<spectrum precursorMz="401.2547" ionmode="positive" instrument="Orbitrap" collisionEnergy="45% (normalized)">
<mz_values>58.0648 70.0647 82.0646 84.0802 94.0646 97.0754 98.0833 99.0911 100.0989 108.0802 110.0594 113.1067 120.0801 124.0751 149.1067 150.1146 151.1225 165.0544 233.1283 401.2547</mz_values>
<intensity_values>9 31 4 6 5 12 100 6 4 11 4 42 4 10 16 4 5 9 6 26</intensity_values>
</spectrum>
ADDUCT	[M+H]+
FORMULA	C22H32N4O3
PRECURSOR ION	C22H33N4O3+
GROUPS	amide; tertiary amine; piperidine; piperazine; alkyne
SMILES	CN1CCN(CC#CCOC2CCN(C(=O)c3noc4c3CCCC4)CC2)CC1
